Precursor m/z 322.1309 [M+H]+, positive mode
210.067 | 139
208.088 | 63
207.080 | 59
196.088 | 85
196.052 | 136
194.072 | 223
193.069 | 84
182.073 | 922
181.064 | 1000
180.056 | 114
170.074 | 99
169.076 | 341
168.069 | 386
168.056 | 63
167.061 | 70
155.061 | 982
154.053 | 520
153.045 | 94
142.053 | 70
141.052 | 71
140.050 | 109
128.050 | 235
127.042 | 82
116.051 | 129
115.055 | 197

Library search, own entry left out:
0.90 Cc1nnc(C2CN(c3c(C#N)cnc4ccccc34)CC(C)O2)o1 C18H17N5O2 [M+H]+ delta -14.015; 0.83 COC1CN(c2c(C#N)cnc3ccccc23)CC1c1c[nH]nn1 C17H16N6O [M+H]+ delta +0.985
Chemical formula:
C17H15N5O2
In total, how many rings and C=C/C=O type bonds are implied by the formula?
13
Propose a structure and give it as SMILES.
Cc1nnc(C2CN(c3c(C#N)cnc4ccccc34)CCO2)o1
MS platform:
Bruker timsTOF Pro 2
Energy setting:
60 eV
Collision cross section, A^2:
169.0
